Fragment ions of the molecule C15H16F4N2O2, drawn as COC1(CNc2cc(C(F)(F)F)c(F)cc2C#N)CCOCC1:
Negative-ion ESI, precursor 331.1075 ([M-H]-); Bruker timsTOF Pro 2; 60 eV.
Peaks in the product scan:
**30-100%** 203.023
**5-30%** 130.996 149.011 156.010 163.010 163.019 178.054 183.017 188.010 191.061
